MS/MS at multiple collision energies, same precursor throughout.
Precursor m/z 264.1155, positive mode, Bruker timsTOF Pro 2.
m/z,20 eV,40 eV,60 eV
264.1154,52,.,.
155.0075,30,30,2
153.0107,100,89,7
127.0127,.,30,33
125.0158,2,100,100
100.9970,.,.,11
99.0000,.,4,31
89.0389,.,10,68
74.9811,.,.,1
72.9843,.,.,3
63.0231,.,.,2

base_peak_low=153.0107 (C8H6ClO+); base_peak_high=125.0158 (C7H6Cl+)
- So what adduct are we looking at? [M+H-H2O]+
- Write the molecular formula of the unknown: C15H20ClNO2
- Annotation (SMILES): Cc1cc(Cl)cc(C(=O)N2CCCC2C(C)(C)O)c1
